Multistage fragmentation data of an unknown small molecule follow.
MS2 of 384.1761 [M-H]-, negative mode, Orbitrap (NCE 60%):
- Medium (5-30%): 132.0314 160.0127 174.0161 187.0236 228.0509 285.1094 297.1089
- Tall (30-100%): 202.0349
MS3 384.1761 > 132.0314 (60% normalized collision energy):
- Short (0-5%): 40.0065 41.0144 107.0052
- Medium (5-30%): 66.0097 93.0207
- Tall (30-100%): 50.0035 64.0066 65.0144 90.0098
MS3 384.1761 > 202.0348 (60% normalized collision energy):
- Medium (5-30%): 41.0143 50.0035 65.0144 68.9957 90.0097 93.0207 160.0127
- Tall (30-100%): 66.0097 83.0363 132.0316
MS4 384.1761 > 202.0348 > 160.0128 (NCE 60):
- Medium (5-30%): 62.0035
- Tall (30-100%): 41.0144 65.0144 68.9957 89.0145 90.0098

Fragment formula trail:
C16H21F3N7O- -(C11H19F3N2O)-> C5H2N5-
C16H21F3N7O- -(C10H18N2O)-> C6H3F3N5- -(CH2N2)-> C5HF3N3-
- From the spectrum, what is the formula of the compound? C16H22F3N7O
- Propose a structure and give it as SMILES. CCCNC(=O)CN1CCC(Nc2cc(C(F)(F)F)nc3ncnn23)CC1
